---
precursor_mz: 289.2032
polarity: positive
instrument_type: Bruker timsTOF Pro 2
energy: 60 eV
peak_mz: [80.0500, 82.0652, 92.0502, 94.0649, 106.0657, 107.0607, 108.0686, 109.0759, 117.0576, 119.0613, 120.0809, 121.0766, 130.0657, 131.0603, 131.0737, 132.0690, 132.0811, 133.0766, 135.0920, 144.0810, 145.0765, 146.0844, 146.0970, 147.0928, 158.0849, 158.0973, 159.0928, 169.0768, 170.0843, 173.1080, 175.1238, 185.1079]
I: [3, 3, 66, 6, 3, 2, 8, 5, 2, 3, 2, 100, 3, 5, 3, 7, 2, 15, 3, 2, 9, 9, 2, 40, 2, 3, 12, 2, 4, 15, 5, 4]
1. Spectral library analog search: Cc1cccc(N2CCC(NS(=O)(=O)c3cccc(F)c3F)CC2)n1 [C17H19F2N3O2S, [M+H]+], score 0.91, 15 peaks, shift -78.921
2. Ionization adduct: [M+H]+
3. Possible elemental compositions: C16H24N4O (+3.2 ppm), C11H24F4N4 (+7.7 ppm), C13H28N4OS (-8.5 ppm); 9 CHNOPSFCl formulas within 10 ppm
4. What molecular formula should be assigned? C16H24N4O
5. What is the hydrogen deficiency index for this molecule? 7
6. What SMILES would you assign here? Cc1ccc(N2CCC(C(=O)N3CCC(N)C3)CC2)nc1
